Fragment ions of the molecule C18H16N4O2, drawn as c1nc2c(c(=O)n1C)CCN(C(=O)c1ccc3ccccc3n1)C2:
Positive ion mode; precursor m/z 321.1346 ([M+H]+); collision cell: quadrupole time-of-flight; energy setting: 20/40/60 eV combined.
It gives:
30-100%: 128.0501 [C9H6N+] 321.1354 [C18H17N4O2+]
5-30%: 101.0391 156.0448 [C10H6NO+]
0-5%: 77.0391 [C6H5+]
Collision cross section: 178.5
